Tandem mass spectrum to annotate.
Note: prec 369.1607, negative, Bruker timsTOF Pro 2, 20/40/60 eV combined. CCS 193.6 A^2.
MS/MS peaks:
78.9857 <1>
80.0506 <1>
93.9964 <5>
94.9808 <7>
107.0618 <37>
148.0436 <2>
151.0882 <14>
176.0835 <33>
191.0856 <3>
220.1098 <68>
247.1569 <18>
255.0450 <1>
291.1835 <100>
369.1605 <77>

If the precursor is [M-H]-, then M = 369.1607 + 1.0073 = 370.1680 Da.
Mass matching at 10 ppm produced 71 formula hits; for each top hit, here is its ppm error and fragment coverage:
C15H24FN6O2P -0.7 ppm, 99%
C16H26N4O4S +1.4 ppm, 100%
C14H31N2O5PS -3.1 ppm, 100%
Coverage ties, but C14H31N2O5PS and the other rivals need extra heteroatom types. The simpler C16H26N4O4S is right (+1.4 ppm; RDBE 6).
Proposed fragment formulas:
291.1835 C15H23N4O2-, loss of CH2O2S
247.1569 C13H19N4O-, loss of C3H6O3S
220.1098 C11H14N3O2-, loss of C5H11NO2S
176.0835 C9H10N3O-, loss of C7H15NO3S
107.0618 C6H7N2-, loss of C10H18N2O4S
Everything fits CC1Cc2c(C(=O)N3CCN(S(C)(=O)=O)CC3(C)C)n[nH]c2C(C)O1, a C16H26N4O4S molecule.
